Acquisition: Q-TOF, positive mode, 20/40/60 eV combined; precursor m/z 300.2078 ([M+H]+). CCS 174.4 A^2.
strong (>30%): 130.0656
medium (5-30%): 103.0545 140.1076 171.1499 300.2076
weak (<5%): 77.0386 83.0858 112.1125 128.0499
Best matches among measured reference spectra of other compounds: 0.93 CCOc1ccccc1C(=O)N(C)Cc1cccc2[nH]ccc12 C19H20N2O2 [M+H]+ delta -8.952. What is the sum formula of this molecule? C18H25N3O. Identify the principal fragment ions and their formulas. 171.1499 C9H19N2O+, 140.1076 C8H14NO+, 130.0656 C9H8N+, 77.0386 C6H5+. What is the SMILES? CC1CC(C(=O)N(C)Cc2cc3ccccc3[nH]2)CCN1C.
